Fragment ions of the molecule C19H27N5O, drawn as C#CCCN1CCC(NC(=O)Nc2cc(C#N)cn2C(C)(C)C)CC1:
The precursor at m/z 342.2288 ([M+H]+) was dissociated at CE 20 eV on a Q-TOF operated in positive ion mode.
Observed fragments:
108.0559:3.9
134.0354:5.4
136.1126:3.2
139.0871:3.3
153.1392:6.4
164.1186:14.2
179.1184:100.0
190.0979:2.3
342.2300:86.3
Ion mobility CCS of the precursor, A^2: 192.5
